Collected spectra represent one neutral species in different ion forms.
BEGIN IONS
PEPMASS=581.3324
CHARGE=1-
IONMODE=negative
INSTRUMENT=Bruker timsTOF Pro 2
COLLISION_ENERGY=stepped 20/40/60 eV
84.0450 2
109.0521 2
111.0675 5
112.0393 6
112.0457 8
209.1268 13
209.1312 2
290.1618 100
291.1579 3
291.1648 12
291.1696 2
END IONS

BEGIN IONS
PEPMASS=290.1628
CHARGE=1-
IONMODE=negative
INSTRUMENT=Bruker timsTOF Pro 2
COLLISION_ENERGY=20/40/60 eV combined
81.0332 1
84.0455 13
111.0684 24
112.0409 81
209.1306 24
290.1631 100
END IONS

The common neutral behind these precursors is 291.1698 from 581.3324 as [2M-H]-; 291.1701 from 290.1628 as [M-H]-.
Molecular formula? C14H21N5O2
Assign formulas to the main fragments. from the [M-H]- precursor, 209.1306 C11H17N2O2-, 112.0409 C5H6NO2-, 111.0684 C4H7N4-, 84.0455 C4H6NO-
What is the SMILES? CN(Cc1nnc[nH]1)C(=O)C1CC(=O)N(C2CCCC2)C1
